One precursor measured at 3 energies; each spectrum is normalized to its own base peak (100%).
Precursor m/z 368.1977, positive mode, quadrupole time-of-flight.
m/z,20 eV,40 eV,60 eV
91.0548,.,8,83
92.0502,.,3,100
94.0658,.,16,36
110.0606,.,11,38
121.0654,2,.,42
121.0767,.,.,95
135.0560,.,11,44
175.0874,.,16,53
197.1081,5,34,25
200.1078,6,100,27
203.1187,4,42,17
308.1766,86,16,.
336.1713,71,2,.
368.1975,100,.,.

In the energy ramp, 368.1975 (C21H26N3O3+) starts as the base peak and 92.0502 (C6H6N+) ends as it.
adduct	[M+H]+
fragments	336.1713 C20H22N3O2+; 308.1766 C19H22N3O+; 203.1187 C12H15N2O+; 200.1078 C13H14NO+; 197.1081 C13H13N2+; 175.0874 C10H11N2O+; 135.0560 C7H7N2O+; 121.0767 C7H9N2+
formula	C21H25N3O3
smiles	COC(C(=O)N1CCCC(C(=O)Nc2cccc(C)n2)C1)c1ccccc1
